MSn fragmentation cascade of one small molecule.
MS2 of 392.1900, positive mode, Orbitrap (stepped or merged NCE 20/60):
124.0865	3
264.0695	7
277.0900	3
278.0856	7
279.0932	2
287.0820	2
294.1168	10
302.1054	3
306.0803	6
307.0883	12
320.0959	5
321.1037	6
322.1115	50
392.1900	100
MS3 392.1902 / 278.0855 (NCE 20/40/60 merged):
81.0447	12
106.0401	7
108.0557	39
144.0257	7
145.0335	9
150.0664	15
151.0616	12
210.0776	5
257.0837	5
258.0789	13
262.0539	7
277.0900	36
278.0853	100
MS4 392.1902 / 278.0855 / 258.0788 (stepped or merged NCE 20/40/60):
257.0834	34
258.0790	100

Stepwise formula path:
C19H24F2N5O2+, minus C7H14O gives C12H10F2N5O+, minus FH gives C12H9FN5O+
What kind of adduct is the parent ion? [M+H]+
Which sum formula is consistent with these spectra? C19H23F2N5O2
Annotation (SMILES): CC(C)CCN1c2nc(Nc3cc(F)c(O)c(F)c3)ncc2N(C)C(=O)C1C
Identified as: BI-D1870
